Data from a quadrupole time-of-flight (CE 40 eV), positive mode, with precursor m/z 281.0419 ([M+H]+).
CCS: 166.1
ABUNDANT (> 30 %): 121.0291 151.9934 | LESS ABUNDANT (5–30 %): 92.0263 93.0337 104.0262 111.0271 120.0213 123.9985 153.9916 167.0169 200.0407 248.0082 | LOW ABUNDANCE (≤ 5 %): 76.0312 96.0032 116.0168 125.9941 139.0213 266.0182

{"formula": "C12H12N2O2S2", "smiles": "Cc1cnc(NC(=O)c2ccc(S(C)=O)cc2)s1"}
